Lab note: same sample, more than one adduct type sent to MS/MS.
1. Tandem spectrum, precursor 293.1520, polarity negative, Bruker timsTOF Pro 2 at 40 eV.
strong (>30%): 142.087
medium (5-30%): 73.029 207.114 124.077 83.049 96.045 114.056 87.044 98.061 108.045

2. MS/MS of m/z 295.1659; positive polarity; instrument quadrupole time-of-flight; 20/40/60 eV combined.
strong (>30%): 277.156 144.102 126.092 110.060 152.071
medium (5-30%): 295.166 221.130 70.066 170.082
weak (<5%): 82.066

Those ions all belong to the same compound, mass 294.1593 from 293.1520 as [M-H]-; 294.1586 from 295.1659 as [M+H]+.
Formula	C15H22N2O4
Fragments	from the [M+H]+ precursor, 277.156 C15H21N2O3+; 152.071 C8H10NO2+; 144.102 C7H14NO2+; 126.092 C7H12NO+; 110.060 C6H8NO+
Smiles	Cc1noc(C)c1CCC(=O)N(CC(C)C(=O)O)C1CC1
Name	3-[N-cyclopropyl-3-(3,5-dimethyl-1,2-oxazol-4-yl)propanamido]-2-methylpropanoic acid
